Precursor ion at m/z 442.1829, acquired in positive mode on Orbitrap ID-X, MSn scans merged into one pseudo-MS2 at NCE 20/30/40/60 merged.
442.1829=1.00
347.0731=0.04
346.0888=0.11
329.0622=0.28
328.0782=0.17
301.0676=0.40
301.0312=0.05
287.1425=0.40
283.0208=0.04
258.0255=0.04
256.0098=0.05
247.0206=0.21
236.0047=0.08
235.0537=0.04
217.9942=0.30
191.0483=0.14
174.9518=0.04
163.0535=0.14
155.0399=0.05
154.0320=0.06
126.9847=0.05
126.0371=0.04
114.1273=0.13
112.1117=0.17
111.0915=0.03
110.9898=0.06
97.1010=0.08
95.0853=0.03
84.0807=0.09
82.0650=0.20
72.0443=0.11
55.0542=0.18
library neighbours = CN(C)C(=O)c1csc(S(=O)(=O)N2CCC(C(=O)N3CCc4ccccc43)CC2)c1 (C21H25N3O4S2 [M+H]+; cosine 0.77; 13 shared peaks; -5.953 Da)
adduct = [M+H]+
formula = C20H31N3O4S2
fragments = 329.0622 C13H17N2O4S2+, 301.0676 C12H17N2O3S2+, 287.1425 C13H23N2O3S+, 247.0206 C8H11N2O3S2+, 217.9942 C7H8NO3S2+
groups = amide; sulfonamide; piperidine; thiophene
name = 1-{[4-(DIMETHYLCARBAMOYL)THIOPHEN-2-YL]SULFONYL}-N-(4-METHYLCYCLOHEXYL)PIPERIDINE-4-CARBOXAMIDE
smiles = CC1CCC(NC(=O)C2CCN(S(=O)(=O)c3cc(C(=O)N(C)C)cs3)CC2)CC1
